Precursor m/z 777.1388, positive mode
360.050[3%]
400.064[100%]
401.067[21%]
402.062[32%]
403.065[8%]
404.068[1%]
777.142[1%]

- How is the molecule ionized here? [2M+Na]+
- Molecular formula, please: C18H14ClF2N3O2
- Instrument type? Bruker timsTOF Pro 2
- Which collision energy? 20/40/60 eV combined
- Collision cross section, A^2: 261.7
